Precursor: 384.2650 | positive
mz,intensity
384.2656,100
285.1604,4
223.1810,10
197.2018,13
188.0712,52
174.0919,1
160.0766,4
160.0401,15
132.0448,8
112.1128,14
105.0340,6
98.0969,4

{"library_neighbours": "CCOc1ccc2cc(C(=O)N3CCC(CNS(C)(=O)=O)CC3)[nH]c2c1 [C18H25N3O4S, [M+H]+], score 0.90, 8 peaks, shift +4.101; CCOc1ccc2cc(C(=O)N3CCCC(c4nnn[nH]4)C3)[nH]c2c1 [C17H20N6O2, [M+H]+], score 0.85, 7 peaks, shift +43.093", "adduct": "[M+H]+", "formula": "C23H33N3O2", "fragments": "223.1810 C13H23N2O+, 197.2018 C12H25N2+, 188.0712 C11H10NO2+, 160.0401 C9H6NO2+, 112.1128 C7H14N+", "groups": "amide, tertiary amine, benzene ring, indole, piperidine", "smiles": "CCOc1ccc2cc(C(=O)N3CCCC(CN4CCCCCC4)C3)[nH]c2c1", "instrument": "Bruker timsTOF Pro 2", "collision_energy": "stepped 20/40/60 eV", "ccs": "200.7"}
